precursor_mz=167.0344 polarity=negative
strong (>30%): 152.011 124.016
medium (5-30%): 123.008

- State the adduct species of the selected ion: [M-H]-
- Determine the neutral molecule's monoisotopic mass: 168.0423
- Molecular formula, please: C8H8O4
- Can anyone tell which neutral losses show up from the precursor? CH3 (a methyl radical) to 152.011
- What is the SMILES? COc1cc(C=O)cc(O)c1O
- State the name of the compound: 3,4-Dihydroxy-5-methoxybenzaldehyde
- In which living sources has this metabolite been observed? Pluchea indica
- Instrument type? Orbitrap ID-X
- Which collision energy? 60% (normalized)
